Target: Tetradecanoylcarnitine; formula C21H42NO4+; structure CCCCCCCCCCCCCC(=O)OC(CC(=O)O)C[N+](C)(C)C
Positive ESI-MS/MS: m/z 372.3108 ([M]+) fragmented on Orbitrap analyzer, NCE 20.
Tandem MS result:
{"mass": [60.080, 85.028, 144.101, 211.205, 313.238, 372.312],
 "abundance": [22, 100, 3, 7, 15, 65]}
